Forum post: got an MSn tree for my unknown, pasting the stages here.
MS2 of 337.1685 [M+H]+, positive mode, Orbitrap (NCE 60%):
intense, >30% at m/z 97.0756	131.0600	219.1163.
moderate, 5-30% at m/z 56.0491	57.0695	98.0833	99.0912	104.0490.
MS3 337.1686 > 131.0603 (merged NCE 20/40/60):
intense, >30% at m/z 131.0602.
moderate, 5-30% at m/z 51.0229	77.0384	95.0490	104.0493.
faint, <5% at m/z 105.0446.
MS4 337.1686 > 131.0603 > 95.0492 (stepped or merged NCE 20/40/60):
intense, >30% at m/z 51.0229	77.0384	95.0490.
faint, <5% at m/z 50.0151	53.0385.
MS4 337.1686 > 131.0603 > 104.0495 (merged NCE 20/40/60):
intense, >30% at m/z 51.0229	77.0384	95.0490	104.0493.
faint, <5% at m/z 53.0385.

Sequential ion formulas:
C16H25N4O2S+ -(C8H18N2O2S)-> C8H7N2+ -(CHN)-> C7H6N+
Elemental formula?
C16H24N4O2S
Putative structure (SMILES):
CCCCS(=O)(=O)N1CCN(Cc2nc3ccccc3[nH]2)CC1
